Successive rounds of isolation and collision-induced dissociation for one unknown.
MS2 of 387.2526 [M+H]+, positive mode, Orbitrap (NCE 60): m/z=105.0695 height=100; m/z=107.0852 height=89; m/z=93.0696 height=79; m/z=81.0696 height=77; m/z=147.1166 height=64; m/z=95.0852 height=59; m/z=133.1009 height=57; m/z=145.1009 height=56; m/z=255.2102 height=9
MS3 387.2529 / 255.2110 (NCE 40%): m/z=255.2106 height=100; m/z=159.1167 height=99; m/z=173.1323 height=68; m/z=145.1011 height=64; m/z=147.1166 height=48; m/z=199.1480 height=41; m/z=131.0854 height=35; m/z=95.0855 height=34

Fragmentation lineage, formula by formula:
C24H35O4+, minus C5H8O4 gives C19H27+
Q: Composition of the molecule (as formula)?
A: C24H34O4
Q: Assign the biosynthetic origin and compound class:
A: Terpenoids / Steroids
Q: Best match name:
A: bufalin
Q: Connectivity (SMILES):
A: C1C(O)CCC2(C)C1CCC1C2CCC2(C)C(c3ccc(=O)oc3)CCC12O
Q: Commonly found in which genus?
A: Bufo
